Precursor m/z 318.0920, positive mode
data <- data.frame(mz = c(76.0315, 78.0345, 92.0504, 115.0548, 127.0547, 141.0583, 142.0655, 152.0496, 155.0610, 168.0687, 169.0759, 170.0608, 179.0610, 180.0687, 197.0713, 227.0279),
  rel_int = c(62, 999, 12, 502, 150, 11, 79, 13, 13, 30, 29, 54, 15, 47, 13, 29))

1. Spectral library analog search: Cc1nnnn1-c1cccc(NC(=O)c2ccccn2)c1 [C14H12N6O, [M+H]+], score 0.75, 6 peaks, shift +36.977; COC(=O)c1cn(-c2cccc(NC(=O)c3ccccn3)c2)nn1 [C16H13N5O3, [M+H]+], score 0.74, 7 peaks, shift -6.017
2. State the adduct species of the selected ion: [M+H]+
3. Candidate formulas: C8H21ClN5O2PS (+1.6 ppm), C15H12F5NO (+2.6 ppm), C15H15N3O3S (+4.1 ppm); 61 CHNOPSFCl formulas within 10 ppm
4. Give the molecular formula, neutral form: C15H15N3O3S
5. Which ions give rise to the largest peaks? 78.0345 C5H4N+, 76.0315 C6H4+
6. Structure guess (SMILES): N(C1CC1)S(=O)(=O)c1cccc(NC(=O)c2ccccn2)c1
7. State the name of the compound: N-[3-(cyclopropylsulfamoyl)phenyl]pyridine-2-carboxamide
8. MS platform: Bruker timsTOF Pro 2
9. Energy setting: 60 eV
